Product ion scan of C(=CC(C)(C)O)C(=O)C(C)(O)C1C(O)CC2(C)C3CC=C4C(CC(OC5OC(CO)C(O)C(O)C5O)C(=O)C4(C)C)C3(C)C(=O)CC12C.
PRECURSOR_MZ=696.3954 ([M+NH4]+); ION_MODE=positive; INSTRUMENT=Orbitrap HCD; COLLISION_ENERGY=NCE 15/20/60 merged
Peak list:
{105.0695, 13}|{111.0801, 15}|{123.0802, 12}|{139.0751, 15}|{145.1010, 14}|{481.2948, 36}|{499.3053, 100}|{517.3157, 21}
